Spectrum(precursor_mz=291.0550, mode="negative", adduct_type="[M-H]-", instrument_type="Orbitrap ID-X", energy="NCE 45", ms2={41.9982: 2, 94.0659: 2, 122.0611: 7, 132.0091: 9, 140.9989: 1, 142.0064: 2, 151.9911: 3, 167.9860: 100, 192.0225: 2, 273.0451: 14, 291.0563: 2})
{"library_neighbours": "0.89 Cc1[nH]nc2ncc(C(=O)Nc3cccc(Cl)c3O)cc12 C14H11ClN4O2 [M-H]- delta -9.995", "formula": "C14H13ClN2O3", "precursor_ion": "C14H12ClN2O3-", "fragments": "273.0451 C14H10ClN2O2-, 167.9860 C7H3ClNO2-, 132.0091 C7H2NO2-", "rdbe": "9", "groups": "amide, phenol, benzene ring, pyridine, aryl chloride", "smiles": "CCc1cc(C(=O)Nc2ccc(Cl)cc2O)cc(=O)[nH]1"}
